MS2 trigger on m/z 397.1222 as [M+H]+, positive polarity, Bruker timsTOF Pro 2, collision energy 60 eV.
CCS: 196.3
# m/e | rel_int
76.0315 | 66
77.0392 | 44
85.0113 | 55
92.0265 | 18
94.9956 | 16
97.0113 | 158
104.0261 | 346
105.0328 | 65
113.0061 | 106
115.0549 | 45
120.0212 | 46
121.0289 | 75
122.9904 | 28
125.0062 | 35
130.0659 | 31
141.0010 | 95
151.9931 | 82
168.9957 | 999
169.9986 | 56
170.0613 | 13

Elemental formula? C21H20N2O4S. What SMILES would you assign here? c1cc(Oc2ccccc2)cnc1NC(=O)c1ccccc1S(=O)(=O)CCC.
